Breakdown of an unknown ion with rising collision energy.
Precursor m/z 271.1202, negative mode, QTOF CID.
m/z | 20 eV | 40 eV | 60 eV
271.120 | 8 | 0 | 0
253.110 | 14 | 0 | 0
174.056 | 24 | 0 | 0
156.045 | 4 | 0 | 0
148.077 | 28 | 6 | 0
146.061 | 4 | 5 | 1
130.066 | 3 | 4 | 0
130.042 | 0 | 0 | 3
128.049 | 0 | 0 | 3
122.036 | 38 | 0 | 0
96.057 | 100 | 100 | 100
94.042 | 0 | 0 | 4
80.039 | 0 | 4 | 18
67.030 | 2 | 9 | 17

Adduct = [M-H]-
Fragments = 253.110 C14H13N4O-, 174.056 C10H8NO2-, 148.077 C9H10NO-, 122.036 C5H4N3O-, 96.057 C4H6N3-, 80.039 C4H4N2-, 67.030 C3H3N2-
Formula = C14H16N4O2
Name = 3-[(1R,2S)-2-hydroxy-2,3-dihydro-1H-inden-1-yl]-1-[(1H-pyrazol-3-yl)methyl]urea
Smiles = O=C(NCc1cc[nH]n1)NC1c2ccccc2CC1O
